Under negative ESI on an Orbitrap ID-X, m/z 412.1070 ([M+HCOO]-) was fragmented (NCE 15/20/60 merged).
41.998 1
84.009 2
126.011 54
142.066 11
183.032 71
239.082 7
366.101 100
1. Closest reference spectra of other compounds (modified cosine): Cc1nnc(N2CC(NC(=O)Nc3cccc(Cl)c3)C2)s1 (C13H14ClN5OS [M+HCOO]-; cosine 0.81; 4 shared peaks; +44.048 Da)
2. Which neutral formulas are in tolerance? C20H18ClN3O2 (+0.1 ppm), C18H22FNO2S2 (+3.3 ppm), C14H22FNO7S (-3.6 ppm), C18H17N5O2S (-4.1 ppm); 52 CHNOPSFCl formulas within 5 ppm
3. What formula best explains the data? C20H18ClN3O2
4. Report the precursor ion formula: C21H19ClN3O4-
5. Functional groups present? amide; benzene ring; pyridine; aryl chloride
6. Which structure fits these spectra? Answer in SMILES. O=C(CCc1ccc2ccccc2n1)NCC(=O)Nc1ccc(Cl)cc1
